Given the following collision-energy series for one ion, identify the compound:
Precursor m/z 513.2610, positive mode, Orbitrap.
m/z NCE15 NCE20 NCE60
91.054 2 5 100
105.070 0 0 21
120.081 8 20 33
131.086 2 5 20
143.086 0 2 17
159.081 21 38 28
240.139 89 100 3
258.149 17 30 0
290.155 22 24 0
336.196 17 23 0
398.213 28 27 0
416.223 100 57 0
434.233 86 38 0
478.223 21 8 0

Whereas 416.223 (C27H30NO3+) is the most intense fragment under gentle conditions, 91.054 (C7H7+) prevails under harsh ones.
Adduct	[M+NH4]+
Formula	C28H33NO7
Smiles	C1(=O)NC(Cc2ccccc2)C2C(C)C3(C)OC3C3C=CCC(C)C(=O)C(C)(O)C=COC(=O)OC132
